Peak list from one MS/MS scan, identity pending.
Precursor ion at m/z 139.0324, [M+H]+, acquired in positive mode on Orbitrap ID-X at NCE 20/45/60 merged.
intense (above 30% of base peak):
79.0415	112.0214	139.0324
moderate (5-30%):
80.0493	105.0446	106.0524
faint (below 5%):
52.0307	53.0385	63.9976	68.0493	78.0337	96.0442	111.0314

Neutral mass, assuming [M+H]+: 139.0324 - 1.0073 = 138.0251 Da.
Candidates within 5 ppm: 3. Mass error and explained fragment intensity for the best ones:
C6H6N2S -0.3 ppm, 96%
C5H8ClFO +2.6 ppm, 0%
C4H8FO2P +3.8 ppm, 2%
Anyone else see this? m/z 79.0415 fits C5H5N+ from C6H6N2S but nothing from C4H8FO2P.
Formula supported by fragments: C6H6N2S, -0.3 ppm, RDBE 5.
Reading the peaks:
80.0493 C5H6N+, loss of CHNS
79.0415 C5H5N+, loss of CH2NS
Which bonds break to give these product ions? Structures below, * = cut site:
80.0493 *c1ccncc1
79.0415 *c1ccncc1
This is Thioisonicotinamide (C6H6N2S): NC(=S)c1ccncc1
What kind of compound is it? Organoheterocyclic compounds / Pyridines and derivatives
